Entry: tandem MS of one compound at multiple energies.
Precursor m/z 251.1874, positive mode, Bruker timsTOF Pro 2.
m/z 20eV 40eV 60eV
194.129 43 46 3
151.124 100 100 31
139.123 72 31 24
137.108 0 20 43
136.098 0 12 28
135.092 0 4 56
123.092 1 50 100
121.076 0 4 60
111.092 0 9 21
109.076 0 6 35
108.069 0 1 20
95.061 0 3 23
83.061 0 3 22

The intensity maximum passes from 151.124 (C9H15N2+) at low energy to 123.092 (C7H11N2+) at high energy.
Question: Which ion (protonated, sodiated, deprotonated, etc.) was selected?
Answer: [M+H]+
Question: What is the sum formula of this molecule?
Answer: C13H22N4O
Question: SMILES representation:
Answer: C1CN(C(=O)NCc2c(CC)nn(C)c2CC)C1
